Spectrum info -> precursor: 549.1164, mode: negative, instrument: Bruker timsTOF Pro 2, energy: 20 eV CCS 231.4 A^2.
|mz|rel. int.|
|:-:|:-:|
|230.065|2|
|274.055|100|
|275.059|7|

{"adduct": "[2M-H]-", "neutral_mass": "275.0616", "formula": "C14H13NO3S", "fragments": "274.055 C14H12NO3S-", "smiles": "O=C(O)c1cccc(C(=O)NCCc2ccsc2)c1"}
